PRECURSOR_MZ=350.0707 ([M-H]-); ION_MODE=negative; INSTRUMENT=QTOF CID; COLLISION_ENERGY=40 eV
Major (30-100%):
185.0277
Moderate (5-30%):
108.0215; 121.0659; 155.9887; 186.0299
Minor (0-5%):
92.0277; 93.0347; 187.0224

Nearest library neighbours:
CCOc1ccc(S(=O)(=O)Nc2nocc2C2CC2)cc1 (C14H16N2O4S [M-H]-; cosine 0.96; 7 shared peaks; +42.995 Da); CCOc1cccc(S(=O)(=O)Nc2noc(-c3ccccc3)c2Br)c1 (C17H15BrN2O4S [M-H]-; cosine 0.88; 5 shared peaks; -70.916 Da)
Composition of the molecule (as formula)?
C16H17NO6S
Which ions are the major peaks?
185.0277 C8H9O3S-, 155.9887 C6H4O3S-, 121.0659 C8H9O-
Functional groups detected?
carboxylic acid, aniline nitrogen, sulfonamide, benzene ring
Proposed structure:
CCOc1ccc(S(=O)(=O)Nc2ccc(OCC(=O)O)cc2)cc1
Q: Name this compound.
2-[4-(4-ethoxybenzenesulfonamido)phenoxy]acetic acid
